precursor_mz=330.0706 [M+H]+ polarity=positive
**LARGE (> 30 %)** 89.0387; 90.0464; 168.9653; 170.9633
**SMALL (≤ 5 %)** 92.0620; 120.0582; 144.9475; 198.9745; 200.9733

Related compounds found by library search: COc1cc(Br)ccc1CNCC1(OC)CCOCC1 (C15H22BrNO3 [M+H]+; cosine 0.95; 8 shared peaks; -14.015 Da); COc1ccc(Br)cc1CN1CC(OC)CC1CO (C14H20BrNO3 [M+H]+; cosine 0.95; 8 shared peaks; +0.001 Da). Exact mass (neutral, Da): 329.0627. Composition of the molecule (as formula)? C14H20BrNO3. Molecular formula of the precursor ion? C14H21BrNO3+. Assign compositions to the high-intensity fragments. 198.9745 C8H8BrO+, 168.9653 C7H6Br+, 92.0620 C7H8+, 90.0464 C7H6+, 89.0387 C7H5+. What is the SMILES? COc1cc(Br)ccc1CN1CC(OC)CC1CO. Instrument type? Bruker timsTOF Pro 2. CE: 60 eV. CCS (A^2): 164.7.
